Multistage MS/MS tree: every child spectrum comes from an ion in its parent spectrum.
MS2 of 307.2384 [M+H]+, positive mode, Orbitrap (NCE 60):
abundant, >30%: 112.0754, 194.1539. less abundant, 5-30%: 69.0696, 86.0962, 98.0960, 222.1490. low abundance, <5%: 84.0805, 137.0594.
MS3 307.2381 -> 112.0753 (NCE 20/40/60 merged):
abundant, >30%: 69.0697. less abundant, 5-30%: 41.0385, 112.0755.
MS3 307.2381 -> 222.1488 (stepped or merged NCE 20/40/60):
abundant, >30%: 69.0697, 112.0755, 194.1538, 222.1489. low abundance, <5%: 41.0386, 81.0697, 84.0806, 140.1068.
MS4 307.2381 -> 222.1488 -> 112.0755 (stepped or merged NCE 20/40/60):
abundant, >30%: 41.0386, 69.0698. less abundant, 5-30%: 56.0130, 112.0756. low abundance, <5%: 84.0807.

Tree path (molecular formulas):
C18H31N2O2+ -(C12H21NO)-> C6H10NO+
C18H31N2O2+ -(C5H11N)-> C13H20NO2+ -(C7H10O)-> C6H10NO+
FORMULA: C18H30N2O2
NAME: 1-{[4-(1-piperidinylcarbonyl)cyclohexyl]carbonyl}piperidine
SMILES: O=C(C1CCC(C(=O)N2CCCCC2)CC1)N1CCCCC1
